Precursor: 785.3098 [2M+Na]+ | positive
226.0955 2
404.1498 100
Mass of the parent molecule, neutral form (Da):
381.1601
What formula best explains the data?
C20H20FN5O2
Instrument:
Bruker timsTOF Pro 2
Collision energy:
40 eV
Collision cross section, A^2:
255.4
